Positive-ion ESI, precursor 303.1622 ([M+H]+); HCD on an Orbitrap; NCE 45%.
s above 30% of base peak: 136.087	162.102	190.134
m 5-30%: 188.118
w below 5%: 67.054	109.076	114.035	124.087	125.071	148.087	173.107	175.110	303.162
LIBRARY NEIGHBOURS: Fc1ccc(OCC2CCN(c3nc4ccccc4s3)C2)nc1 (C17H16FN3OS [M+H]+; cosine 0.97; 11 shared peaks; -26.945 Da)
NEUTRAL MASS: 302.1543
FORMULA: C16H19FN4O
GROUPS: pyridine; pyrrolidine; pyrimidine; aryl fluoride
SMILES: Cc1cc(C)nc(N2CCC(COc3ccc(F)cn3)C2)n1
